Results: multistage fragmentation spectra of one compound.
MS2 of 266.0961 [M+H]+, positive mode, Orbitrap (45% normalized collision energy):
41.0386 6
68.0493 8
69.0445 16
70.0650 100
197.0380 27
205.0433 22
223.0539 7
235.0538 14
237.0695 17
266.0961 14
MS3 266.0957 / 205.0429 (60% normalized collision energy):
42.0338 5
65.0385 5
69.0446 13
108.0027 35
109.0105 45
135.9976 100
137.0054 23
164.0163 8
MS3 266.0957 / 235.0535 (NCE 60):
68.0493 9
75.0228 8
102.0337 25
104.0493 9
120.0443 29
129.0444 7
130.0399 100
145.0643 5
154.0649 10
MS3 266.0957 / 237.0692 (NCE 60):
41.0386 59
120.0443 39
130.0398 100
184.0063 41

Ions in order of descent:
C12H16N3O2S+, minus C2H7NO gives C10H9N2OS+
C12H16N3O2S+, minus CH5N gives C11H11N2O2S+
C12H16N3O2S+, minus CH3N gives C11H13N2O2S+
Give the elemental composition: C12H15N3O2S. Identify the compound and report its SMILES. CN(C1=NS(=O)(=O)c2ccccc21)C1CCNC1.
